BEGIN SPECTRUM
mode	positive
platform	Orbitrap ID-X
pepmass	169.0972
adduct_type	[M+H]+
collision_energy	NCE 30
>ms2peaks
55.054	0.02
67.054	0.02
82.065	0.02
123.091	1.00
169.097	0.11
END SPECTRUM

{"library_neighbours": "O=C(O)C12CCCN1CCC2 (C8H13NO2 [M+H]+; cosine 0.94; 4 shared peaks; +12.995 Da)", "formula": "C8H12N2O2", "fragments": "123.091 C7H11N2+", "neutral_losses": "CH2O2 (formic acid (or H2O + CO)) to 123.091", "groups": "carboxylic acid, pyrazole", "smiles": "Cc1nn(CC(=O)O)c(C)c1C"}
